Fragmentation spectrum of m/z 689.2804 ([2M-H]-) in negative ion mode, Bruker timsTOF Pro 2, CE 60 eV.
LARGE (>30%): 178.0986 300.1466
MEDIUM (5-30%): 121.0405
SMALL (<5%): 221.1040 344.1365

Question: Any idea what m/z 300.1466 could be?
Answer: C15H18N5O2-
Question: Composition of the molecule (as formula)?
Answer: C16H19N5O4
Question: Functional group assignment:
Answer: carboxylic acid, amide, methoxy, pyridine, piperidine
Question: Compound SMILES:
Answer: COCc1nc(C2CCCCN2C(=O)c2ccc(C(=O)O)cn2)n[nH]1
